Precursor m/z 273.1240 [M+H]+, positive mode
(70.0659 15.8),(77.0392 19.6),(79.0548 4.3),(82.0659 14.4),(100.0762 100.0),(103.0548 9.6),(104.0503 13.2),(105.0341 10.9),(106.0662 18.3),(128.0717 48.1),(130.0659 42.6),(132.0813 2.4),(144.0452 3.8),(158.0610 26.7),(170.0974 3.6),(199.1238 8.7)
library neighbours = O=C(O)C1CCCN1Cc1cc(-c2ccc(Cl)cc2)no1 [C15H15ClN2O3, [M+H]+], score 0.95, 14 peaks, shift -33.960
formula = C15H16N2O3
precursor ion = C15H17N2O3+
fragments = 158.0610 C10H8NO+; 130.0659 C9H8N+; 128.0717 C6H10NO2+; 100.0762 C5H10NO+; 77.0392 C6H5+
smiles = O=C(O)C1CCCN1Cc1cc(-c2ccccc2)no1
instrument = Bruker timsTOF Pro 2
collision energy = 40 eV
ccs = 167.5
